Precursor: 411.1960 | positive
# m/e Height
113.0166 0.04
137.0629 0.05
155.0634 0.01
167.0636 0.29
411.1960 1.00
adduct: [M+H]+
neutral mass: 410.1889
formula: C21H26N6OS
groups: amide, benzene ring, piperidine, thiazole
smiles: Cc1nc(C(=O)NC2CCN(c3nccs3)CC2)nn1-c1ccccc1C(C)C
instrument: Orbitrap ID-X
collision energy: 20% (normalized)
